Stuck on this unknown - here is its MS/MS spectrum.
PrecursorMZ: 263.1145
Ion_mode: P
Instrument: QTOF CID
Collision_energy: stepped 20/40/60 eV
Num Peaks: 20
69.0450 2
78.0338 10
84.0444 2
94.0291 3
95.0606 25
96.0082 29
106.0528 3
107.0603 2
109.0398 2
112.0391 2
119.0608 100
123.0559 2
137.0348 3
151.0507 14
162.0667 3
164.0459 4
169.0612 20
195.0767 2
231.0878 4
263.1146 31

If [M+H]+ is correct, the neutral compound is 263.1145 - 1.0073 = 262.1072 Da.
Candidate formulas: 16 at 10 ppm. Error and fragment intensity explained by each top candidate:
C12H14N4O3 +2.4 ppm, 100%
C10H16F2N4S +3.2 ppm, 70%
C7H15ClN8O +5.7 ppm, 57%
C10H11FN8 -7.0 ppm, 61%
C12H14F4N2 -8.0 ppm, 61%
m/z 96.0082 cannot arise from C10H16F2N4S, but from C12H14N4O3 it is readily C4H2NO2+.
Best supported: C12H14N4O3, mass error +2.4 ppm, RDBE 8.
Observed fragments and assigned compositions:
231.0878 C11H11N4O2+, loss of methanol (CH4O)
169.0612 C7H9N2O3+, loss of C5H6N2
151.0507 C7H7N2O2+, loss of C5H8N2O
119.0608 C7H7N2+, loss of C5H8N2O3
96.0082 C4H2NO2+, loss of C8H13N3O
95.0606 C5H7N2+, loss of C7H8N2O3
78.0338 C5H4N+, loss of C7H11N3O3
The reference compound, COC1CC(c2ncc[nH]2)N(C(=O)c2ccon2)C1, has the formula C12H14N4O3.
